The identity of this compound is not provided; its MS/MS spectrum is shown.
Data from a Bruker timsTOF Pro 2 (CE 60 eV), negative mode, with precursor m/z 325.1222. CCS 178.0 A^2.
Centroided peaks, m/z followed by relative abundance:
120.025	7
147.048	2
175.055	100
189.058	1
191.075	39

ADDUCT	[M-H]-
FRAGMENTS	191.075 C9H8FN4-
FORMULA	C16H15FN6O
RDBE	12
GROUPS	urea; benzene ring; pyridine; aryl fluoride
SMILES	O=C(NCc1ccncc1)NCc1nc(-c2ccc(F)cc2)n[nH]1
